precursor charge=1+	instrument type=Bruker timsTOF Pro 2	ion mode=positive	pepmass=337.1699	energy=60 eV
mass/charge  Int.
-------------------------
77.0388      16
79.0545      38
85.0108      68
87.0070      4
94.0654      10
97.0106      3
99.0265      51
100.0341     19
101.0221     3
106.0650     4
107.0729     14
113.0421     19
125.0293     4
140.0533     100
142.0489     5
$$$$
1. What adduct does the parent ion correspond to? [M+H]+
2. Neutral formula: C16H24N4O2S
3. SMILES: CC(C)c1csc(CNC(=O)NCC2CC(=O)N(C3CC3)C2)n1
